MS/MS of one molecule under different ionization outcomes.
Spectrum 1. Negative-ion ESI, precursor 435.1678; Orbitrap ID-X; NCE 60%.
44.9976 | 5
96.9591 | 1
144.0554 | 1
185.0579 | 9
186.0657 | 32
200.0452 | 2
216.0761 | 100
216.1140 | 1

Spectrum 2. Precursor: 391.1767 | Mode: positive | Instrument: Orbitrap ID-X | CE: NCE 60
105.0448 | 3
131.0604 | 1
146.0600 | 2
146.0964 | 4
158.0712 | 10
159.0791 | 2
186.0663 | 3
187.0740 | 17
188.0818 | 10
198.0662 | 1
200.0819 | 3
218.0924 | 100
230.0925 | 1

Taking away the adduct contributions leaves 390.1696 from 435.1678 as [M+HCOO]-; 390.1694 from 391.1767 as [M+H]+.
FORMULA	C22H22N4O3
FRAGMENTS	from the [M+H]+ precursor, 218.0924 C11H12N3O2+; 188.0818 C10H10N3O+; 187.0740 C10H9N3O+; 158.0712 C9H8N3+; 146.0964 C10H12N+
SMILES	c1cnccc1-c1nc(COC)cc(=O)n1CC(=O)Nc1ccc2c(c1)CCC2
